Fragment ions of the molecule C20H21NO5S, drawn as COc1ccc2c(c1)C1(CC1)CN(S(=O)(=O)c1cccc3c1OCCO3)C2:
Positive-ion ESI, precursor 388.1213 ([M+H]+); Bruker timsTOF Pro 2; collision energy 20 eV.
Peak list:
strong (>30%): 173.0969 [C12H13O+] 388.1212
medium (5-30%): 158.0733 [C11H10O+] 188.1076 [C12H14NO+] 199.0063 228.0327
weak (<5%): 135.0449 [C8H7O2+] 161.0890 230.0313 [C12H8NO2S+]
